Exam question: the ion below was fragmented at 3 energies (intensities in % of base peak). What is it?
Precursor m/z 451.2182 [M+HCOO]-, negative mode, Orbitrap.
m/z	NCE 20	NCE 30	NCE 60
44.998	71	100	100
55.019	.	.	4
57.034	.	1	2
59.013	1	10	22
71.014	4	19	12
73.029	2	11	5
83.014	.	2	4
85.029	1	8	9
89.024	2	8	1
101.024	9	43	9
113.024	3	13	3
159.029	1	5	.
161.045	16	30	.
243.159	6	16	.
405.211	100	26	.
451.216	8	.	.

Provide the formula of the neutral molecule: C19H34O9
Identify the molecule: 2,4-Dihydroxy-4-[(1E)-3-hydroxy-1-buten-1-yl]-3,5,5-trimethylcyclohexyl beta-D-glucopyranoside
Report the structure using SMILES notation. CC(O)C=CC1(O)C(C)C(O)C(OC2OC(CO)C(O)C(O)C2O)CC1(C)C
